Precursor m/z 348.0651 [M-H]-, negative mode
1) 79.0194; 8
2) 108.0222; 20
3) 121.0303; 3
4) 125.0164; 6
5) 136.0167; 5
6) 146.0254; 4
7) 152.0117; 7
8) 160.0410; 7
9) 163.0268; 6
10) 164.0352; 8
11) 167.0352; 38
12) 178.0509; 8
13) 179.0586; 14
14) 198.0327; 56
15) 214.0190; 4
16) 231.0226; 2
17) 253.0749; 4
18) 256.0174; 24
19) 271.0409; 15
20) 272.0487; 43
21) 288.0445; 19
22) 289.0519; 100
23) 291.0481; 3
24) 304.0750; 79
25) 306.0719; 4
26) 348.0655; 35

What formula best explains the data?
C17H16ClNO5
Functional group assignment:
carboxylic acid; amide; phenol; methoxy; benzene ring; aryl chloride
Molecular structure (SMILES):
Clc1ccc(CN(CC(=O)O)C(=O)c2cc(OC)ccc2O)cc1
Which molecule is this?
2-{N-[(4-chlorophenyl)methyl]-1-(2-hydroxy-5-methoxyphenyl)formamido}acetic acid
Instrument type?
Bruker timsTOF Pro 2
Energy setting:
20/40/60 eV combined
CCS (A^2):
182.2
